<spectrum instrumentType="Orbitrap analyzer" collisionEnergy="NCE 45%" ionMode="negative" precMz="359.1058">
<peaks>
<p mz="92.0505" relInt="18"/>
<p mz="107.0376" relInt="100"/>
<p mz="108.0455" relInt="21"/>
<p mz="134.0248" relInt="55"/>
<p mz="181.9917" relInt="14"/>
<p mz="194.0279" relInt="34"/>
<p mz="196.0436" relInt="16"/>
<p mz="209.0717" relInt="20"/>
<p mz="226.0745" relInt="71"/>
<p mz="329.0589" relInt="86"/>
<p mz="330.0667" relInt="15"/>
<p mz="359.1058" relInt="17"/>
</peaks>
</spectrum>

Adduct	[M-H]-
Fragments	329.0589 C16H13N2O4S-; 226.0745 C13H10N2O2-; 107.0376 C6H5NO-
Formula	C18H20N2O4S
Smiles	CCOc1ccccc1NC(=O)c1ccccc1NS(=O)(=O)C1CC1
